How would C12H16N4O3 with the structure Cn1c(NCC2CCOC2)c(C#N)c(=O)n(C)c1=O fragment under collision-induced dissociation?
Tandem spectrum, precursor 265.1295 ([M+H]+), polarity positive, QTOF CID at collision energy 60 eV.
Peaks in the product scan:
#m/z | Relative intensity
133.076 | 8.5
107.024 | 67.9
94.065 | 5.6
92.050 | 6.4
82.065 | 6.1
82.029 | 100.0
81.045 | 9.1
80.050 | 6.3
79.029 | 32.0
78.034 | 6.8
77.039 | 24.3
69.045 | 9.7
68.049 | 5.9
67.029 | 5.4
66.035 | 10.1
65.040 | 7.4
